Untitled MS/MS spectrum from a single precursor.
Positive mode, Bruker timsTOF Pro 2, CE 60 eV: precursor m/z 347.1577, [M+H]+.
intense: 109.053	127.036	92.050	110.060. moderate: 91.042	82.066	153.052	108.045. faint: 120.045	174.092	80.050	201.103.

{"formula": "C19H20F2N2O2", "name": "4-{4-[(3,4-difluorophenyl)methyl]piperidine-1-carbonyl}-6-methylpyridin-2-ol", "smiles": "Cc1cc(C(=O)N2CCC(Cc3ccc(F)c(F)c3)CC2)cc(O)n1"}
